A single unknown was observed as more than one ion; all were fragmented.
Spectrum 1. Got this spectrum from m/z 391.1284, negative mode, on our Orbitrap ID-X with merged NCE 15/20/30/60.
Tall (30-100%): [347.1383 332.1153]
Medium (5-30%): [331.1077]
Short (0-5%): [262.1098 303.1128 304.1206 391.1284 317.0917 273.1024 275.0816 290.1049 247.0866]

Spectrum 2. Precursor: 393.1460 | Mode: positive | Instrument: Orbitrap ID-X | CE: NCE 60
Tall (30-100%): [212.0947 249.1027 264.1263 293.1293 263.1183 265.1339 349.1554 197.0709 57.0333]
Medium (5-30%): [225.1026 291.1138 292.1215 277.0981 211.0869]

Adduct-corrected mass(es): 392.1357 from 391.1284 as [M-H]-; 392.1387 from 393.1460 as [M+H]+.
1. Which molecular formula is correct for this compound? C22H20N2O5
2. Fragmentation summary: from the [M-H]- precursor, 347.1383 C21H19N2O3-; 332.1153 C20H16N2O3-; 331.1077 C20H15N2O3-; 317.0917 C19H13N2O3-; 303.1128 C19H15N2O2-
3. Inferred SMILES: CCc1c2c(nc3ccc(O)cc13)-c1cc3c(c(=O)n1C2)COC(=O)C3(O)CC
4. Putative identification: 7-Ethyl-10-hydroxycamptothecin
